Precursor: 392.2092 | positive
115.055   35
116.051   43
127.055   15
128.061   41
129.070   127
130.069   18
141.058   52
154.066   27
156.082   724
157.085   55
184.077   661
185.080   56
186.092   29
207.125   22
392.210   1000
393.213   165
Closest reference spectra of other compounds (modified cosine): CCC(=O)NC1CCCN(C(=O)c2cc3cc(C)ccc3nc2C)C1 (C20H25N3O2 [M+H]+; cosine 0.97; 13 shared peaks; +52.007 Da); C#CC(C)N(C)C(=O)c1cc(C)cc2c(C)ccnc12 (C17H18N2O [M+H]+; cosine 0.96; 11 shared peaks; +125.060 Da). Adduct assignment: [M+H]+. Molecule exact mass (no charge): 391.2008. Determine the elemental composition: C22H25N5O2. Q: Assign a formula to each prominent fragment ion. 184.077 C12H10NO+, 156.082 C11H10N+, 141.058 C10H7N+. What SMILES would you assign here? COC1CC(c2nc(C3CC3)n[nH]2)N(C(=O)c2cc3cc(C)ccc3nc2C)C1. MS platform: Bruker timsTOF Pro 2. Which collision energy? 20/40/60 eV combined.
